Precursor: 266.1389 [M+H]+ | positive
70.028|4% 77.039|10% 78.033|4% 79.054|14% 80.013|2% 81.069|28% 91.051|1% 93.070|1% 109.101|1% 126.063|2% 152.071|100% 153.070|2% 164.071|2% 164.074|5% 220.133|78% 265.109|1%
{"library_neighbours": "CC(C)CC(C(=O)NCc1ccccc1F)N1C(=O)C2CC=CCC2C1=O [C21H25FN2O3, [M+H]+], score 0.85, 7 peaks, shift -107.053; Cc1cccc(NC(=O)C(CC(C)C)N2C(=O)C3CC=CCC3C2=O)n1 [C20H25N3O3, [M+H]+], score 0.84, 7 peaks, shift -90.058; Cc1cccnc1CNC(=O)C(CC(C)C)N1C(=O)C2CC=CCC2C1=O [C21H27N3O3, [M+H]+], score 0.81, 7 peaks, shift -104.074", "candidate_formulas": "C14H19NO4 (+0.8 ppm), C15H20FNS (+5.9 ppm), C7H16FN7O3 (+6.6 ppm); 12 CHNOPSFCl formulas within 10 ppm", "formula": "C14H19NO4", "precursor_ion": "C14H20NO4+", "fragments": "220.133 C13H18NO2+; 152.071 C8H10NO2+; 81.069 C6H9+; 79.054 C6H7+; 78.033 C5H4N+; 77.039 C6H5+; 70.028 C3H4NO+", "neutral_losses": "CH2O2 (formic acid (or H2O + CO)) to 220.133", "smiles": "CC(C)CC(C(=O)O)N1C(=O)C2CC=CCC2C1=O", "instrument": "Bruker timsTOF Pro 2", "collision_energy": "stepped 20/40/60 eV", "ccs": "155.6"}
